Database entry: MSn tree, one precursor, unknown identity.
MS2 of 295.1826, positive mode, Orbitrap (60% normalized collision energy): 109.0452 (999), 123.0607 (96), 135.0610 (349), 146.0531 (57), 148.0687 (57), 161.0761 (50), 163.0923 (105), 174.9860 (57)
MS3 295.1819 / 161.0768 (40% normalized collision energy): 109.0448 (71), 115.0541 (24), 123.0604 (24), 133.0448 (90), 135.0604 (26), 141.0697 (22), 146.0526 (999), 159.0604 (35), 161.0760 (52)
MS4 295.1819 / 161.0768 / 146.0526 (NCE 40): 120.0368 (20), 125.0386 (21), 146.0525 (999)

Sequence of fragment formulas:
C16H24FN2O2+, minus C5H14N2O2 gives C11H10F+, minus CH3 gives C10H7F+
1. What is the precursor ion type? [M+H]+
2. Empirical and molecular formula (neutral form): C16H23FN2O2
3. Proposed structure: COCC(C)NC(=O)N1CCC(Cc2ccc(F)cc2)C1
